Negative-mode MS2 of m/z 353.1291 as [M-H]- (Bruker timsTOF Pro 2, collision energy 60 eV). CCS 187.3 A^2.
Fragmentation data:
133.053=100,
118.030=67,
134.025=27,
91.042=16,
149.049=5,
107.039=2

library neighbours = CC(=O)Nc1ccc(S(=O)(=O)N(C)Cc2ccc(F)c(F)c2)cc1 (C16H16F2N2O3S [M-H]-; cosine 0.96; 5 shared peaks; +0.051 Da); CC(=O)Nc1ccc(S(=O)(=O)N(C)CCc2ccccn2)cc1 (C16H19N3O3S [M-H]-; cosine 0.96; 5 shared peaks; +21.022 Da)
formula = C15H22N4O4S
fragments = 118.030 C7H4NO-; 91.042 C6H5N-
rdbe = 7
smiles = CC(=O)Nc1ccc(S(=O)(=O)N2CCN(C(=O)N(C)C)CC2)cc1
